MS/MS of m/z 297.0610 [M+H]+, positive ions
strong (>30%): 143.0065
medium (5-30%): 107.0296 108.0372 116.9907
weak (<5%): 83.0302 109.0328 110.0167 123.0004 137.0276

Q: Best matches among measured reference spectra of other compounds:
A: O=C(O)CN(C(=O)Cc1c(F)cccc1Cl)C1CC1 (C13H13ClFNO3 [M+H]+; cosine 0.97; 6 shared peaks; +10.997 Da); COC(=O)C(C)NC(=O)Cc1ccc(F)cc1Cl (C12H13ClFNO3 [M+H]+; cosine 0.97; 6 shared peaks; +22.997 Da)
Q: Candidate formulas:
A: C14H11ClF2N2O (+3.1 ppm), C7H13FN6O2S2 (+4.0 ppm), C12H15F3OS2 (+7.0 ppm); 57 CHNOPSFCl formulas within 10 ppm
Q: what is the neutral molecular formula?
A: C14H11ClF2N2O
Q: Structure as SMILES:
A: NC(=O)c1ccc(NCc2ccc(Cl)c(F)c2)cc1F
Q: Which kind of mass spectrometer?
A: Bruker timsTOF Pro 2
Q: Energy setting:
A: 60 eV
Q: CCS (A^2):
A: 169.5
